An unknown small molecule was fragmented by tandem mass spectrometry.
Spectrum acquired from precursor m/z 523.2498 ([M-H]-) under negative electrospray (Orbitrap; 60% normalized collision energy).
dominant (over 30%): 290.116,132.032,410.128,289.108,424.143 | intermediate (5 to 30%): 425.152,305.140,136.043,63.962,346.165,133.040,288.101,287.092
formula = C27H36N6O3S
name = Fedratinib
smiles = Cc1cnc(Nc2ccc(OCCN3CCCC3)cc2)nc1Nc1cccc(S(=O)(=O)NC(C)(C)C)c1
